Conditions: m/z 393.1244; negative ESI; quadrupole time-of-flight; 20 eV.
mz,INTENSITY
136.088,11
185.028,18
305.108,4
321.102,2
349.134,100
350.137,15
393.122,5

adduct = [M-H]-
neutral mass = 394.1311
formula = C17H22N4O5S
smiles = CCOc1ccc(S(=O)(=O)N2CCCC(c3nncn3C)C2)cc1C(=O)O
